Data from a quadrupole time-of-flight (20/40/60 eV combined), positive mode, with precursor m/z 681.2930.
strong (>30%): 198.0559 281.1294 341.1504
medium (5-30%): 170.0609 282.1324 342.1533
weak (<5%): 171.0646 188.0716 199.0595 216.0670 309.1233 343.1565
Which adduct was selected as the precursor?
[2M+H]+
Based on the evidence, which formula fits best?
C19H20N2O4
Fragment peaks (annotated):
341.1504 C19H21N2O4+; 281.1294 C17H17N2O2+; 198.0559 C12H8NO2+; 170.0609 C11H8NO+
Which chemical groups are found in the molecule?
ester; amide; methoxy; benzene ring; pyridine; pyrrolidine
Structure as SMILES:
COC(=O)C1(C)CCCN1C(=O)c1ccc(Oc2ccccc2)cn1
